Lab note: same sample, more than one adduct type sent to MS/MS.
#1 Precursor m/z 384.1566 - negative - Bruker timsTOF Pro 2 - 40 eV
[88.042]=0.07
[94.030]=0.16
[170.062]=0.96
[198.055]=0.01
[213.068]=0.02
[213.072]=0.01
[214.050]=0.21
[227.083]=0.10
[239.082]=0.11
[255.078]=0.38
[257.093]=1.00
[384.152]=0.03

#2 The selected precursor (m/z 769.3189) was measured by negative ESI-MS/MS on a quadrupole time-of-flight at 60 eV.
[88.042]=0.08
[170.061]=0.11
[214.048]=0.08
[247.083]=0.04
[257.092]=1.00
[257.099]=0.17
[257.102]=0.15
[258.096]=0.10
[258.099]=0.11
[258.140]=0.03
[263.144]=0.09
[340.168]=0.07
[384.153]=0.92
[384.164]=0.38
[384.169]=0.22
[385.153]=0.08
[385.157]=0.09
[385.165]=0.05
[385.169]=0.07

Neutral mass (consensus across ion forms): 385.1639 from 384.1566 as [M-H]-, 385.1631 from 769.3189 as [2M-H]-
1. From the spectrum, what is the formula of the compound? C20H23N3O5
2. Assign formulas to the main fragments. from the [M-H]- precursor, 257.093 C14H13N2O3-; 255.078 C14H11N2O3-; 239.082 C14H11N2O2-; 170.062 C11H8NO-; 94.030 C5H4NO-
3. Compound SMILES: CN(CC(=O)O)CC1CN(C(=O)c2ccc(Oc3cccnc3)cc2)CCO1
4. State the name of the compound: 2-[methyl({4-[4-(pyridin-3-yloxy)benzoyl]morpholin-2-yl}methyl)amino]acetic acid
